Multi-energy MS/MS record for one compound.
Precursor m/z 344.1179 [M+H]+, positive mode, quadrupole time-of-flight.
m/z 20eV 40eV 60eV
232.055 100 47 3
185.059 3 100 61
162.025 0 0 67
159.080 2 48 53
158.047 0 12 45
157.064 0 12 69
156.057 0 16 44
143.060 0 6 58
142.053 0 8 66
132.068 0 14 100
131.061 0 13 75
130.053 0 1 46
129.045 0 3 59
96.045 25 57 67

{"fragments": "232.055 C11H10N3OS+, 156.057 C9H6N3+, 143.060 C9H7N2+, 142.053 C9H6N2+, 96.045 C5H6NO+", "formula": "C16H17N5O2S", "smiles": "N(Cc1ncoc1C)C(=O)Nc1c(SC)cnn1-c1ccccc1"}
